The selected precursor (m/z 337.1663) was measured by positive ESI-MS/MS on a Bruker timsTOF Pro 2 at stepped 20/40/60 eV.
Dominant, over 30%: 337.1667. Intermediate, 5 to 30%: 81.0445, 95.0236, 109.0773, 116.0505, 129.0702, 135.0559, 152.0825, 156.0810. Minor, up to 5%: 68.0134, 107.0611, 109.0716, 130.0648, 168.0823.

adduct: [M+H]+
candidate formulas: C19H20N4O2 (+1.2 ppm), C12H25N4O5P (+8.2 ppm), C14H18F2N8 (-9.6 ppm), C7H17F5N10 (+9.6 ppm); 45 CHNOPSFCl formulas within 10 ppm
formula: C19H20N4O2
smiles: N#Cc1cccc(C2(NC(=O)c3cnn(C4CC4)c3)CCOCC2)c1
